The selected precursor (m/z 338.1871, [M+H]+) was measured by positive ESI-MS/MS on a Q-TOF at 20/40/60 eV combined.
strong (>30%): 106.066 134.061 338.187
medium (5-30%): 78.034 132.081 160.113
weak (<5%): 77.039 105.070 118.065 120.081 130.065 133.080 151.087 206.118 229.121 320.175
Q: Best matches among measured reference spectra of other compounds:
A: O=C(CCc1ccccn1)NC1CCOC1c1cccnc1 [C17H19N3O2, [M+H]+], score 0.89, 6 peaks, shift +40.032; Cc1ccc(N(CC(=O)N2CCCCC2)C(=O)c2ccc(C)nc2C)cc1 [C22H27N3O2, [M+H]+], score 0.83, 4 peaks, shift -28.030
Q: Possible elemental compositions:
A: C20H23N3O2 (+2.4 ppm), C12H24F5N3O2 (+2.8 ppm), C15H29FNO4P (-5.9 ppm), C13H28N3O5P (+9.4 ppm); 30 CHNOPSFCl formulas within 10 ppm
Q: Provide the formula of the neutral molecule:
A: C20H23N3O2
Q: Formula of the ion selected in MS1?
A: C20H24N3O2+
Q: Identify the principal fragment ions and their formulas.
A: 320.175 C20H22N3O+; 160.113 C11H14N+; 134.061 C8H8NO+; 132.081 C9H10N+; 106.066 C7H8N+; 105.070 C8H9+; 78.034 C5H4N+
Q: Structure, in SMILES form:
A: O=C1NCCCN(C(=O)CCc2ccccn2)C1Cc1ccccc1
